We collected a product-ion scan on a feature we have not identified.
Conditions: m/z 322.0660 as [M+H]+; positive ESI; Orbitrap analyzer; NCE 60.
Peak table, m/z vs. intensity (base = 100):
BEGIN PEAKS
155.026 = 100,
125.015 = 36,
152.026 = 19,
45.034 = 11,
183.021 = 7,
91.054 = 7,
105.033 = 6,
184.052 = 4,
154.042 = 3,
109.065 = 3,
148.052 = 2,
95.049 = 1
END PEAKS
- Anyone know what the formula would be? C16H16ClNO2S
- Structure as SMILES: COC(=O)C(c1ccccc1Cl)N1CCc2sccc2C1
- Library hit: clopidogrel
